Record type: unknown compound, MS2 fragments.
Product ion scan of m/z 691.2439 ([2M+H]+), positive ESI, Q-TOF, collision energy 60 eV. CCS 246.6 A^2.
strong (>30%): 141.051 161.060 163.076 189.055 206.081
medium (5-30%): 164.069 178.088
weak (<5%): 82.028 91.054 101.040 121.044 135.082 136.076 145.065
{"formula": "C19H17F2NO3", "smiles": "Cc1c(O)ccc2c(CNC(C)c3ccc(F)c(F)c3)cc(=O)oc12"}
